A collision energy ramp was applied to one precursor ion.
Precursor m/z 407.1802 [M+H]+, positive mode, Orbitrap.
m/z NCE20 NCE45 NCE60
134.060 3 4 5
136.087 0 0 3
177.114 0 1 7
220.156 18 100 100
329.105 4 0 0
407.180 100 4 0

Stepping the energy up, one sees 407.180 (C19H22F3N6O+) lose its lead to 220.156 (C11H18N5+).
{"fragments": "220.156 C11H18N5+", "formula": "C19H21F3N6O", "smiles": "CC1CN=C2C=C(N3CCN(C(=O)Nc4ccc(C(F)(F)F)cc4)CC3)N=CN21", "name": "4-{3-METHYL-2H,3H-IMIDAZO[1,2-C]PYRIMIDIN-7-YL}-N-[4-(TRIFLUOROMETHYL)PHENYL]PIPERAZINE-1-CARBOXAMIDE"}
